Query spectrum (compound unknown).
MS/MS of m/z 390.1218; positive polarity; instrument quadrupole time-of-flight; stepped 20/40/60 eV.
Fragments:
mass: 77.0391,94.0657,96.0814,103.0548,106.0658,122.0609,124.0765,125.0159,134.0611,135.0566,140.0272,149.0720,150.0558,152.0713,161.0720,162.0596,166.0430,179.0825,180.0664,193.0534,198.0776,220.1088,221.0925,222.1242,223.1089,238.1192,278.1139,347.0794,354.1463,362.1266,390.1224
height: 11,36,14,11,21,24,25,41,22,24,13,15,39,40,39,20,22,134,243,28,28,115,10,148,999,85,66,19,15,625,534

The [M+H]+ assignment implies a neutral mass of 390.1218 - 1.0073 = 389.1145 Da.
Taking C19H20ClN3O4 from the 138 candidates at 10 ppm (+0.7 ppm error, RDBE 11).
Fragment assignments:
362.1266 C18H21ClN3O3+, loss of carbon monoxide (CO)
278.1139 C13H16N3O4+, loss of C6H5Cl
238.1192 C11H16N3O3+, loss of C8H5ClO
222.1242 C11H16N3O2+, loss of C8H5ClO2
220.1088 C11H14N3O2+, loss of C8H7ClO2
180.0664 C9H10NO3+, loss of C10H11ClN2O
125.0159 C7H6Cl+, loss of C12H15N3O4; chlorobenzyl
Suggested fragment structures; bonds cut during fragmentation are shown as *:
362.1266 *NCCN(C(=O)c1coc(C2CCOCC2)n1)C(*)c1ccccc1Cl
278.1139 *C1C(=O)NCCN1C(=O)c1coc(C2CCOCC2)n1
238.1192 *NCCN(*)C(=O)c1coc(C2CCOCC2)n1
180.0664 *C(=O)c1coc(C2CCOCC2)n1
The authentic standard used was 3-(2-chlorophenyl)-4-[2-(oxan-4-yl)-1,3-oxazole-4-carbonyl]piperazin-2-one, C19H20ClN3O4, SMILES c1ccc(C2C(=O)NCCN2C(=O)c2coc(C3CCOCC3)n2)c(Cl)c1.
